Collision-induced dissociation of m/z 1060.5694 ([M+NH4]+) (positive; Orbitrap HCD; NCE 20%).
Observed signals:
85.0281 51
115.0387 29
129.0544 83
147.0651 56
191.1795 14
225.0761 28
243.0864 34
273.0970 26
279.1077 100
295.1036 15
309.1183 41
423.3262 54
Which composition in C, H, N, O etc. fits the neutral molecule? C52H82O21
Propose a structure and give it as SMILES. C=C1CCC2(C(=O)OC3OC(CO)C(O)C(O)C3O)CCC3(C)C(=CCC4C5(C)CCC(OC6OC(CO)C(OC7OC(C)C(O)C(O)C7O)C(OC7OCC(O)C(O)C7O)C6O)C(C)(C)C5CCC43C)C2C1
Occurrence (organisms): Euptelea polyandra
